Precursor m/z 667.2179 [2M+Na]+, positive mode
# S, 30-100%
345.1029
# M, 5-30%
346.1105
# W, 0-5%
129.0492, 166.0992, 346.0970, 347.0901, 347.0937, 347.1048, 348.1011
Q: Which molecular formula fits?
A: C19H18N2OS
Q: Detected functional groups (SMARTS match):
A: amide; benzene ring; thiazole
Q: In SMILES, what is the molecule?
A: Cc1csc(CNC(=O)C(c2ccccc2)c2ccccc2)n1
Q: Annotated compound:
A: N-[(4-methyl-1,3-thiazol-2-yl)methyl]-2,2-diphenylacetamide
Q: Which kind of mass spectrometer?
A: Bruker timsTOF Pro 2
Q: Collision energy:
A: 60 eV
Q: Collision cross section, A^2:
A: 254.4
